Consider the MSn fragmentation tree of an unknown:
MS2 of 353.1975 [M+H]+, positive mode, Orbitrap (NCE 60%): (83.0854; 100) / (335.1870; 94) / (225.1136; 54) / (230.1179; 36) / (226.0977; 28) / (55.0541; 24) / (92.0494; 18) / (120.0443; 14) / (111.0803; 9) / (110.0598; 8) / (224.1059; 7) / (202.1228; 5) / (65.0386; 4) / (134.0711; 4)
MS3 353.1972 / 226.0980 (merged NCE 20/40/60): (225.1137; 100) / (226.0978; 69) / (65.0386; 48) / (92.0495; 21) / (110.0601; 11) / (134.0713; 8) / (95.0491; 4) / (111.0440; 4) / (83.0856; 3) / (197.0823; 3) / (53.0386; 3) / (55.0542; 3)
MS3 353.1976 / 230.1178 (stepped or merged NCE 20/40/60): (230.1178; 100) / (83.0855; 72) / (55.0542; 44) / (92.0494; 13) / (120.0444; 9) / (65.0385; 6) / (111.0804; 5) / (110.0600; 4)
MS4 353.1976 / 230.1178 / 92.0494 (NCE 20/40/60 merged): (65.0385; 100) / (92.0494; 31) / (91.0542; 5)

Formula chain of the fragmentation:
C20H25N4O2+, minus C7H13NO gives C13H12N3O+
C20H25N4O2+, minus C6H9N3 gives C14H16NO2+, minus C8H10O2 gives C6H6N+
Formula	C20H24N4O2
Smiles	c1(NC(=O)C2CCCCC2)cccc(C(=O)Nc2cc3n(n2)CCC3)c1
